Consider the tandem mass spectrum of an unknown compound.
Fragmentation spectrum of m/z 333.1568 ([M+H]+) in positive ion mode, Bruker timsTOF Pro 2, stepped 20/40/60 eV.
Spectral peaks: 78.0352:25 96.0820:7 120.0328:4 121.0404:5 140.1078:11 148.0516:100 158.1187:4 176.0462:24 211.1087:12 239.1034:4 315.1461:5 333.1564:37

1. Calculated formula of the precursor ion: C16H21N4O4+
2. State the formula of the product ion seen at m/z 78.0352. C5H4N+
3. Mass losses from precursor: H2O (water) to 315.1461
4. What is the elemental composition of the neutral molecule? C16H20N4O4
5. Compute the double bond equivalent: 9
6. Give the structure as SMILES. O=C(O)CCC1CCCN(C(=O)Cn2nc3ccccn3c2=O)C1
